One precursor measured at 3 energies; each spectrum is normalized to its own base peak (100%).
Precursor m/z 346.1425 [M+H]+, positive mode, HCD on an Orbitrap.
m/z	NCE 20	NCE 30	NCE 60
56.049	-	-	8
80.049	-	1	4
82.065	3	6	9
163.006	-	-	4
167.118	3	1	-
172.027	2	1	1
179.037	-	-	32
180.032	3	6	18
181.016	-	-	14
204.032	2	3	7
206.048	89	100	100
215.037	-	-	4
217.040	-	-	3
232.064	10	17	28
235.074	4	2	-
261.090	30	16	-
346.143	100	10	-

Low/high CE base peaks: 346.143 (C17H21ClN5O+) / 206.048 (C10H9ClN3+).
{"fragments": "261.090 C13H14ClN4+; 232.064 C12H11ClN3+; 206.048 C10H9ClN3+; 180.032 C8H7ClN3+", "formula": "C17H20ClN5O", "name": "2-[4-(6-chloro-1,8-naphthyridin-2-yl)piperazin-1-yl]-N-cyclopropylacetamide", "smiles": "O=C(CN1CCN(c2ccc3cc(Cl)cnc3n2)CC1)NC1CC1"}
